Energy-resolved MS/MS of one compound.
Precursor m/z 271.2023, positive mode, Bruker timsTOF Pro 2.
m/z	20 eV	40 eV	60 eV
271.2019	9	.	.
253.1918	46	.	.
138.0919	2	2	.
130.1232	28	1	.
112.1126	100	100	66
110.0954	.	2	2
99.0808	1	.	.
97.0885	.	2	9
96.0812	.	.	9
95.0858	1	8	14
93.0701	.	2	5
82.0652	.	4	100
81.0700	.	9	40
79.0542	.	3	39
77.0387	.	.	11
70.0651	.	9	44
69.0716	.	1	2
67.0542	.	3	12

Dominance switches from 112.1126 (C7H14N+) to 82.0652 (C5H8N+) across the collision energy range.
adduct: [M+H]+
fragments: 253.1918 C14H25N2O2+, 130.1232 C7H16NO+, 112.1126 C7H14N+, 95.0858 C7H11+, 82.0652 C5H8N+, 81.0700 C6H9+, 79.0542 C6H7+, 70.0651 C4H8N+
formula: C14H26N2O3
smiles: CC(C)(O)CN(C(=O)NC1CCCOCC1)C1CC1
